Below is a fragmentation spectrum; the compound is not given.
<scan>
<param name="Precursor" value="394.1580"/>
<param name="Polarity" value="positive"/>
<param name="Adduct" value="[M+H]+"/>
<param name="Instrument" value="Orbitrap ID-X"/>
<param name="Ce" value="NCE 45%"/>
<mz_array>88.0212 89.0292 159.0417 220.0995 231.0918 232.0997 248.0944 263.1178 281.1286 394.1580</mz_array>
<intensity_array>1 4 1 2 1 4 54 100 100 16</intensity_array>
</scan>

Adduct [M+H]+ -> M = 394.1580 - 1.0073 = 393.1507 Da
Within 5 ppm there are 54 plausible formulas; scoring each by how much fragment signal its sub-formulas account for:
C14H24F5N3O2S -0.5 ppm, 100%
C22H23N3O2S -1.0 ppm, 100%
C15H20FN9OS +3.0 ppm, 100%
Fragment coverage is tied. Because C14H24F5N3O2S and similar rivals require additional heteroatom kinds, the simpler C22H23N3O2S is chosen (-1.0 ppm; RDBE 13).
Top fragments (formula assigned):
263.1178 C17H15N2O+, loss of C5H9NOS
248.0944 C16H12N2O+, loss of C6H12NOS
232.0997 C16H12N2+, loss of C6H12NO2S
89.0292 C3H7NS+, loss of C19H17N2O2
Bond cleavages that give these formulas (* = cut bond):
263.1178 *c1cc(Nc2cccc(OC)c2)c2cc(C)ccc2n1
232.0997 *c1cccc(Nc2cc(*)nc3ccc(C)cc23)c1
Assigned: N-(3-METHOXYPHENYL)-6-METHYL-2-(THIOMORPHOLINE-4-CARBONYL)QUINOLIN-4-AMINE / C22H23N3O2S / COc1cccc(Nc2cc(C(=O)N3CCSCC3)nc3ccc(C)cc23)c1
Remember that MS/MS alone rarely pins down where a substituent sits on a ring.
